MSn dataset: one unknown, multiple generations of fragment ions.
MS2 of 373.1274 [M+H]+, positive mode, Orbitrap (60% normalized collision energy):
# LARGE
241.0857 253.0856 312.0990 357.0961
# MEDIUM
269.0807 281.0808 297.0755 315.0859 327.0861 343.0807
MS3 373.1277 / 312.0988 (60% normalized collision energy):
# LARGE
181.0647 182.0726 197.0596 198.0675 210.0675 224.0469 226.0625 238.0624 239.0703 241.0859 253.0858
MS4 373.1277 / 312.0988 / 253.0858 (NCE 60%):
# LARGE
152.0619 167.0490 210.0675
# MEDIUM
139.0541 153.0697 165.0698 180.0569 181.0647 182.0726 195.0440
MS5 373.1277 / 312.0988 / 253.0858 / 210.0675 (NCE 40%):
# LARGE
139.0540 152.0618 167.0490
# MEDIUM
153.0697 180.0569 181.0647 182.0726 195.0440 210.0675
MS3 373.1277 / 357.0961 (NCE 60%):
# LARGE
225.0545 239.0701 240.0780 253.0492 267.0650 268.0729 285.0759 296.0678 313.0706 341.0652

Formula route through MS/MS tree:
C20H21O7+, minus C2H5O2 gives C18H16O5+
C20H21O7+, minus CH4 gives C19H17O7+
Question: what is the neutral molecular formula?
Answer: C20H20O7
Question: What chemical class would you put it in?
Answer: Phenylpropanoids and polyketides / Flavonoids
Question: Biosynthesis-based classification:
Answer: Shikimates and Phenylpropanoids / Flavonoids / Flavonols
Question: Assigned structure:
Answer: COc1cc(OC)c2c(=O)c(OC)c(-c3ccc(OC)c(OC)c3)oc2c1
Question: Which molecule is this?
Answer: Quercetin pentamethyl ether
